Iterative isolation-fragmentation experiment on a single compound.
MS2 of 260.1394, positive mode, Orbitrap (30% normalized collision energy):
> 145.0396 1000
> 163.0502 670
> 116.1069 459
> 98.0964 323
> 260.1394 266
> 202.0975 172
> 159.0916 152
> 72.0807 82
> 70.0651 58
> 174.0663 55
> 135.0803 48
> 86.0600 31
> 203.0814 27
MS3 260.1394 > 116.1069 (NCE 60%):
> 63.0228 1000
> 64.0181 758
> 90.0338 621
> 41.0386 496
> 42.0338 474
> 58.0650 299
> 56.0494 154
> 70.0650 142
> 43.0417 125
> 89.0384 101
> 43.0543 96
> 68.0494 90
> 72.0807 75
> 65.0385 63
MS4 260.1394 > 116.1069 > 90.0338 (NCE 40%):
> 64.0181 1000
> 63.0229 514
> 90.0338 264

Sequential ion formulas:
C14H18N3O2+ -(C8H4N2O)-> C6H14NO+ -(H10O)-> C6H4N+
adduct	[M+H]+
formula	C14H17N3O2
smiles	CC1CN(C(=O)c2n[nH]c3ccccc23)CCCO1
